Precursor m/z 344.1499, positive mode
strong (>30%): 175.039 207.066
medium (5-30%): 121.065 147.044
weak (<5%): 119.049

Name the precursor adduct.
[M+H]+
Candidate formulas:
C10H23FN5O5P (+1.6 ppm), C19H21NO5 (+1.9 ppm), C12H19ClFN9 (-2.8 ppm), C13H23F2NO7 (-4.8 ppm); 25 CHNOPSFCl formulas within 5 ppm
What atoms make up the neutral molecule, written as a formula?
C19H21NO5
Formula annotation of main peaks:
207.066 C11H11O4+; 175.039 C10H7O3+; 147.044 C9H7O2+; 121.065 C8H9O+
Compound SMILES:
C(CNC(=O)C=Cc1cc(OC)c(O)c(OC)c1)c1ccc(O)cc1
Compound:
N-Trans-Sinapoyltyramine
Instrument:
Orbitrap ID-X
Energy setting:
30% (normalized)
